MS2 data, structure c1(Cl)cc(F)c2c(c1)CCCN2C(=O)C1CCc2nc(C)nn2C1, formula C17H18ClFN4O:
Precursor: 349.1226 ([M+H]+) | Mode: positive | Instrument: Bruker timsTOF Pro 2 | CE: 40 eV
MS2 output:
#1 110.0722 : 22
#2 122.0720 : 3
#3 136.0880 : 71
#4 158.0177 : 3 (C7H6ClFN+)
#5 163.0797 : 5 (C10H10FN+)
#6 164.0830 : 21
#7 170.0177 : 4 (C8H6ClFN+)
#8 177.0592 : 4
#9 183.9970 : 8 (C8H4ClFNO+)
#10 184.0333 : 8 (C9H8ClFN+)
#11 186.0491 : 14 (C9H10ClFN+)
#12 198.0490 : 100 (C10H10ClFN+)
#13 212.0281 : 7 (C10H8ClFNO+)
#14 220.0528 : 3 (C12H11ClNO+)
#15 240.0593 : 17 (C12H12ClFNO+)
#16 349.1237 : 60 (C17H19ClFN4O+)
CCS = 181.3
